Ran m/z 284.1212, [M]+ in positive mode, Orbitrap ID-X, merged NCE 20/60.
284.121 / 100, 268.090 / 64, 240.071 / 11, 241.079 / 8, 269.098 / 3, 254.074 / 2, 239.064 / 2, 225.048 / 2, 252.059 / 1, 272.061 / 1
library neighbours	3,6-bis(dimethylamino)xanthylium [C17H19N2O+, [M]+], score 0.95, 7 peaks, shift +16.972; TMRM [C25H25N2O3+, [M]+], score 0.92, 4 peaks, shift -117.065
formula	C16H18N3S+
class	Organoheterocyclic compounds > Benzothiazines
smiles	c1cc(=[N+](C)C)cc2sc3cc(N(C)C)ccc3nc1-2
